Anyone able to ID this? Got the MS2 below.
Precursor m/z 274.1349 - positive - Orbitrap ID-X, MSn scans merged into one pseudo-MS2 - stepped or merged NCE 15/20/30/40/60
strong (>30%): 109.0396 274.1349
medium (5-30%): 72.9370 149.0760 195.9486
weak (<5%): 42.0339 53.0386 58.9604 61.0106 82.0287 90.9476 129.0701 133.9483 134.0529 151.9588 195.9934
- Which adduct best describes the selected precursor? [M+H]+
- Exact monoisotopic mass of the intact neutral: 273.1277
- Assign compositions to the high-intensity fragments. 149.0760 C10H10F+, 134.0529 C9H7F+, 109.0396 C5H5N2O+, 53.0386 C4H5+
- Peak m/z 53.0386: C4H5+
- Going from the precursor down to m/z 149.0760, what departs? C5H7N3O
- What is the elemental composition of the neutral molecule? C15H16FN3O
- Key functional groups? amide, benzene ring, pyrrolidine, pyrazole, aryl fluoride
- Canonical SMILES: Cn1cc(C(=O)N2CCCC2c2cccc(F)c2)cn1
